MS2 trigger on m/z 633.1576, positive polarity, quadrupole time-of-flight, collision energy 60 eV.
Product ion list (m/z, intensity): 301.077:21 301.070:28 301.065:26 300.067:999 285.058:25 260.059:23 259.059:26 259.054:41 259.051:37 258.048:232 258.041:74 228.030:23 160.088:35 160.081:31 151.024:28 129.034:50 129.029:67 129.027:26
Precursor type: [2M+Na]+. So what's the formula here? C12H9F2N7O. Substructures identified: amide; benzene ring; pyrazole; aryl fluoride. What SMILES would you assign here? O=C(NCc1nnn[nH]1)c1ccn(-c2c(F)cccc2F)n1. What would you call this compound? 1-(2,6-difluorophenyl)-N-[(1H-1,2,3,4-tetrazol-5-yl)methyl]-1H-pyrazole-3-carboxamide.
